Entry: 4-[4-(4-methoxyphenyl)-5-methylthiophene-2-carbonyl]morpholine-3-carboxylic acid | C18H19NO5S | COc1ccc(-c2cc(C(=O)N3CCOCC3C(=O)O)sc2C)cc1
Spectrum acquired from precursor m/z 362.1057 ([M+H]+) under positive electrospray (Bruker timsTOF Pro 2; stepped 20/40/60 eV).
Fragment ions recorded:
231.0488 100 C13H11O2S+
159.0814 15
146.0735 11
188.0298 5 C11H8OS+
203.0533 5 C12H11OS+
131.0501 3
160.0351 2 C10H8S+
CCS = 189.1
